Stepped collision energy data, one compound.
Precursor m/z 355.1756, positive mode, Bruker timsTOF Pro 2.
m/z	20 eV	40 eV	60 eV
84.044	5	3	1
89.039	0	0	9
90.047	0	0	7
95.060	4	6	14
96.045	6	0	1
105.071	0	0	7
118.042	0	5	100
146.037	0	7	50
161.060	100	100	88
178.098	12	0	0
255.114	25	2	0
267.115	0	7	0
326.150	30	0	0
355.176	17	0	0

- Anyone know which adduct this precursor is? [M+H]+
- Main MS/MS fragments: 326.150 C18H20N3O3+, 255.114 C15H15N2O2+, 178.098 C9H12N3O+, 161.060 C10H9O2+, 95.060 C5H7N2+
- Formula: C19H22N4O3
- Compound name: (5R,6S)-5-{[(5-methoxy-1-benzofuran-2-yl)methyl]amino}-6-(1-methyl-1H-pyrazol-4-yl)piperidin-2-one
- Compound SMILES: COc1ccc2oc(CNC3CCC(=O)NC3c3cnn(C)c3)cc2c1
